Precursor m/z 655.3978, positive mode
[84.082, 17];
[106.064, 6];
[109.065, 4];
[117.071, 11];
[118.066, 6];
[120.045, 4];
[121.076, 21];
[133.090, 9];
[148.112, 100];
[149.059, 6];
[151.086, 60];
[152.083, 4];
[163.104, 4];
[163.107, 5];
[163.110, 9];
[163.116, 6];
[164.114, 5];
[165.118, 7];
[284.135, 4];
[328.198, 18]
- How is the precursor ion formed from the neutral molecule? [2M+H]+
- Neutral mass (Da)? 327.1947
- What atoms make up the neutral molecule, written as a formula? C19H25N3O2
- What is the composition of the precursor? C38H51N6O4+
- Are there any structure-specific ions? 84.082 = tetrahydropyridinium (piperidine type)
- Contained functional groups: amide; piperidine; furan; pyrazole
- Identify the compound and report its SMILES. CCc1ccc(C2CCCCN2C(=O)C2CCCc3[nH]ncc32)o1
- Which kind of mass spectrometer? Bruker timsTOF Pro 2
- CE: 60 eV
- CCS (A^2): 261.8
